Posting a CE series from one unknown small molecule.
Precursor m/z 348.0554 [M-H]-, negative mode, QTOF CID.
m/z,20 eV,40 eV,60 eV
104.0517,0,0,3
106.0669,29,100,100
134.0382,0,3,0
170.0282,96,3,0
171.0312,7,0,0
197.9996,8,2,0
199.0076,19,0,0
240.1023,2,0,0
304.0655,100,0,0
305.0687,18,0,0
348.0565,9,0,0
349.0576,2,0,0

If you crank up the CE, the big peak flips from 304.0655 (C15H14NO4S-) to 106.0669 (C7H8N-).
{"fragments": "304.0655 C15H14NO4S-; 199.0076 C8H7O4S-; 170.0282 C7H8NO2S-; 106.0669 C7H8N-", "formula": "C16H15NO6S", "smiles": "Cc1ccc(NS(=O)(=O)c2cc3c(c(C(=O)O)c2)OCCO3)cc1"}
